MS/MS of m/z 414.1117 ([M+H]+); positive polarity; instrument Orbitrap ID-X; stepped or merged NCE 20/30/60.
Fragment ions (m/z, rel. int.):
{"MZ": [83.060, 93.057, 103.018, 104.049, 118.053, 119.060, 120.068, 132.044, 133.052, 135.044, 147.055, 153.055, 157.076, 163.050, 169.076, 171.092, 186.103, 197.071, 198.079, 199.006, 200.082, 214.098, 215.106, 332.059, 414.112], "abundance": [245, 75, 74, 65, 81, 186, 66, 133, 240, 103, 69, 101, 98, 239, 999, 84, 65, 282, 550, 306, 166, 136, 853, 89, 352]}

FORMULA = C20H19N3O5S
SMILES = COC(=O)c1ccc(S(=O)(=O)Nc2ccccc2Cc2nc(C3CC3)no2)cc1
